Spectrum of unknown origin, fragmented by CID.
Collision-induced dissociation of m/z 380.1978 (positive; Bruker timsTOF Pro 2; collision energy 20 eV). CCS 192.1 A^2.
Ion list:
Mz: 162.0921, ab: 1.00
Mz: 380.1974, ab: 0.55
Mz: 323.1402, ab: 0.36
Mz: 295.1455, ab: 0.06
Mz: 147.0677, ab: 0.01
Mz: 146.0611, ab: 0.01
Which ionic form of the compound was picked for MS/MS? [M+H]+. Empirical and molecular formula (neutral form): C22H25N3O3. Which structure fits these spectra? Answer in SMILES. CC1COc2ccccc2N1CC(=O)NCc1cccc(C(=O)NC2CC2)c1.
